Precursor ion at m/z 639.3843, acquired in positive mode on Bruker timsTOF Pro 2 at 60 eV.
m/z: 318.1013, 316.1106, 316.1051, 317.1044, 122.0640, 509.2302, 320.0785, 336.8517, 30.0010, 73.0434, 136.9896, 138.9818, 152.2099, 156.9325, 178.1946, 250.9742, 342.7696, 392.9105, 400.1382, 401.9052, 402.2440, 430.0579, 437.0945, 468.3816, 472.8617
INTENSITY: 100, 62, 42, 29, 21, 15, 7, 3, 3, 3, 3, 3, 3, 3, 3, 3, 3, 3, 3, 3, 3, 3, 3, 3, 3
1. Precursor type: [2M+H]+
2. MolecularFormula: C17H25N3O3
3. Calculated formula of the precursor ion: C34H51N6O6+
